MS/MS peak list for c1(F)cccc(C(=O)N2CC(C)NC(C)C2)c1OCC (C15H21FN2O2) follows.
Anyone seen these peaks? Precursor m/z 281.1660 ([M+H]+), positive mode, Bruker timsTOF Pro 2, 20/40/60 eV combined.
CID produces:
# m/e;rel. int. %
281.1667;26
167.0511;91
149.0402;9
139.0560;33
139.0201;100
111.0245;13
91.0550;5
83.0297;23
